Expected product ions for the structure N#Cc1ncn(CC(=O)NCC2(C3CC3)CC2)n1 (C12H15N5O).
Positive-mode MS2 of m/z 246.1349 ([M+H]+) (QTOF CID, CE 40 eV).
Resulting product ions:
65.0404 3 [C5H5+]
67.0559 14 [C5H7+]
77.0392 32 [C6H5+]
79.0549 8 [C6H7+]
80.0506 7 [C5H6N+]
80.0629 7 [C6H8+]
81.0595 5
82.0671 21 [C5H8N+]
91.0551 30 [C7H7+]
93.0707 32 [C7H9+]
94.0667 2 [C6H8N+]
95.0368 8 [C3H3N4+]
95.0866 100 [C7H11+]
112.1122 2 [C7H14N+]
